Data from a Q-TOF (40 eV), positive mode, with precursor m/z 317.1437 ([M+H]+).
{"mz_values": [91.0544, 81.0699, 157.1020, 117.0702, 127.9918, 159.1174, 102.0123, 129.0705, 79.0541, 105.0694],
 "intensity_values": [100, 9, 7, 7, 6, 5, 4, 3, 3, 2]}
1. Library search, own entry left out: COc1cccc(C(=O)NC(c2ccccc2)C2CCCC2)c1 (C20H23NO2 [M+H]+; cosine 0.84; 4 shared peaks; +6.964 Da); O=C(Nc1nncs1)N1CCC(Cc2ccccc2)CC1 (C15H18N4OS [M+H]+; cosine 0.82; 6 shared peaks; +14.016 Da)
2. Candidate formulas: C16H20N4OS (+2.0 ppm), C14H22FN2O3P (+3.8 ppm), C10H22F2N4O3S (-5.2 ppm), C8H16F4N8O (-6.0 ppm), C18H21ClN2O (+6.9 ppm); 43 CHNOPSFCl formulas within 10 ppm
3. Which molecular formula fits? C16H20N4OS
4. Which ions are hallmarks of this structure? 91.0544 = benzyl/tropylium
5. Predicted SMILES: CN(C(=O)Nc1nncs1)C1CCC(c2ccccc2)CC1
